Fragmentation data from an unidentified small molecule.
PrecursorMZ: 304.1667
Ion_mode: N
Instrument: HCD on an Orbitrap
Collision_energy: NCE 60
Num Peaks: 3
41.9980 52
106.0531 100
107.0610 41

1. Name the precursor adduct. [M-H]-
2. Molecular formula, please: C16H23N3O3
3. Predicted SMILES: CCn1cc(C(=O)N2CCCCC2CC(=O)O)c(C2CC2)n1
